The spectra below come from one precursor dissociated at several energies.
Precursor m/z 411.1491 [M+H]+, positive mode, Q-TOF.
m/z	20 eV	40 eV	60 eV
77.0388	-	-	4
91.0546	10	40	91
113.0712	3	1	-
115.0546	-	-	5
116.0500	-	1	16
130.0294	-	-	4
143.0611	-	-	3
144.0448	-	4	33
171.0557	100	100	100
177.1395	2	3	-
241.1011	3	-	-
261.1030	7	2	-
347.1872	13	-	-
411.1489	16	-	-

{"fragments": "171.0557 C10H7N2O+; 91.0546 C7H7+", "formula": "C21H22N4O3S", "smiles": "O=C(c1c[nH]nc1-c1ccccc1)N1CCN(S(=O)(=O)Cc2ccccc2)CC1"}
